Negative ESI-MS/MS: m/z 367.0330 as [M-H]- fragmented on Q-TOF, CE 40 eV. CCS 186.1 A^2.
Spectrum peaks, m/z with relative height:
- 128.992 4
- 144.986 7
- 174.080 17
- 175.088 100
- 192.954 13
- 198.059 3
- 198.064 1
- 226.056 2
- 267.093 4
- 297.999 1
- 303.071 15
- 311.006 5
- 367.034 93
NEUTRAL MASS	368.0398
FORMULA	C16H14ClFN2O3S
GROUPS	lactam, aniline nitrogen, sulfonamide, benzene ring, aryl fluoride, aryl chloride
SMILES	O=C1CCCN1c1ccc(NS(=O)(=O)c2ccc(F)c(Cl)c2)cc1
